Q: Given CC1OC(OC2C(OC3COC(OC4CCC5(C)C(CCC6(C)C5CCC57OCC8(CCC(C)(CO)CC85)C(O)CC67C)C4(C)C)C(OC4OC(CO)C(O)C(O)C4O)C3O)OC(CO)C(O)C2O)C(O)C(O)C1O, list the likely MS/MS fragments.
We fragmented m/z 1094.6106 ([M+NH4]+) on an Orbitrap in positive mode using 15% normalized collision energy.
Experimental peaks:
m/z,Int. (%),Annotation
129.0542,14,C6H9O3+
147.0650,11,C6H11O4+
225.0762,9,
243.0867,16,C11H15O6+
255.0870,8,
259.0807,8,C11H15O7+
261.0965,11,C11H17O7+
273.0970,22,C12H17O7+
279.1078,100,C11H19O8+
295.1026,21,C11H19O9+
309.1185,50,C12H21O9+
405.1404,17,
421.3479,8,C30H45O+
439.3574,20,C30H47O2+
441.1613,35,
457.3680,50,C30H49O3+
